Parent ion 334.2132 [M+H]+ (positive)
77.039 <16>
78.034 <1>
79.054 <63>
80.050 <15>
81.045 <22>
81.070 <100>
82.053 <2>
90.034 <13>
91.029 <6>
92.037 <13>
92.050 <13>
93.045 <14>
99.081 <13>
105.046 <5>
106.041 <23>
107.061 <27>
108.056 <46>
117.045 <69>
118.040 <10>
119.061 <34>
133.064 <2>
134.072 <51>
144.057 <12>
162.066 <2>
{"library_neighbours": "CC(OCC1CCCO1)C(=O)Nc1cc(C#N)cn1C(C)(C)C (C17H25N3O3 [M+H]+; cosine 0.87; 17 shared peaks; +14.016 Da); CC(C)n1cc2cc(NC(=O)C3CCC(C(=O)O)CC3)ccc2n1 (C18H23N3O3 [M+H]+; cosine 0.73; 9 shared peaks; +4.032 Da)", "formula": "C18H27N3O3", "smiles": "CC(OCC1CCCCO1)C(=O)Nc1cc(C#N)cn1C(C)(C)C", "instrument": "Bruker timsTOF Pro 2", "collision_energy": "60 eV", "ccs": "184.6"}
